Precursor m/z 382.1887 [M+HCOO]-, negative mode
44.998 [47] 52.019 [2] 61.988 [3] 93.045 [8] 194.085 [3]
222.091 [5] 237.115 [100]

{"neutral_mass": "337.1903", "candidate_formulas": "C19H23N5O (+0.7 ppm), C19H31NS2 (+2.1 ppm), C18H27NO5 (+4.7 ppm); 12 CHNOPSFCl formulas within 5 ppm", "formula": "C19H23N5O", "rdbe": "11", "smiles": "CCCCNC(=O)Cc1c(C)nc2nc(-c3ccccc3)nn2c1C", "name": "N-BUTYL-2-{5,7-DIMETHYL-2-PHENYL-[1,2,4]TRIAZOLO[1,5-A]PYRIMIDIN-6-YL}ACETAMIDE", "instrument": "Orbitrap ID-X", "collision_energy": "NCE 60"}
